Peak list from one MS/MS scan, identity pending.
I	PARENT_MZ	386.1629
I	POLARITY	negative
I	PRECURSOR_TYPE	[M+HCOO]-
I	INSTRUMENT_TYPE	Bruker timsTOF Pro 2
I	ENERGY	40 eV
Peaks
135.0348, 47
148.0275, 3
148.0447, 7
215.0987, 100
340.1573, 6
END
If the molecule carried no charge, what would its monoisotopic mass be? 341.1652
Deduce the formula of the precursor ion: C19H21FN5O3-
Major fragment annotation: 215.0987 C13H12FN2-, 148.0447 C8H5FN2-, 135.0348 C7H4FN2-
Name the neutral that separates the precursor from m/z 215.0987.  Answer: C6H9N3O3
So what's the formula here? C18H20FN5O
How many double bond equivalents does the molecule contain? 11
Structure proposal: Cn1cc(C(=O)NCC2CCN(c3ccc(C#N)cc3F)CC2)cn1
